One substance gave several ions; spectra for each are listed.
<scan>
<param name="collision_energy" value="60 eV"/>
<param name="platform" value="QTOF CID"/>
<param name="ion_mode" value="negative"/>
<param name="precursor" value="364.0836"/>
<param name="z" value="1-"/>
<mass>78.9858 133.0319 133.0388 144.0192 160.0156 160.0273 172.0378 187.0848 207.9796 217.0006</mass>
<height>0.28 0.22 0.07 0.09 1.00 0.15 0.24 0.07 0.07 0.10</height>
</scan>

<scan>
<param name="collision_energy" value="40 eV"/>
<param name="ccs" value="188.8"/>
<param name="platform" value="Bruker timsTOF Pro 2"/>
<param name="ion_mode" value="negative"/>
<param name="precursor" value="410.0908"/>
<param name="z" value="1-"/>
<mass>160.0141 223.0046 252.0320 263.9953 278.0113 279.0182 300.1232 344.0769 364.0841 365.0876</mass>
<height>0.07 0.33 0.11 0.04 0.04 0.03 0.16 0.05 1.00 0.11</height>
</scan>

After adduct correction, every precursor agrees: 365.0909 from 364.0836 as [M-H]-; 365.0926 from 410.0908 as [M+HCOO]-.
formula	C15H18F3NO4S
fragments	from the [M+HCOO]- precursor, 364.0841 C15H17F3NO4S-, 344.0769 C15H16F2NO4S-, 223.0046 C8H6F3O2S-
smiles	CS(=O)(=O)c1cc(CNC(=O)C2CCOCC2)cc(C(F)(F)F)c1
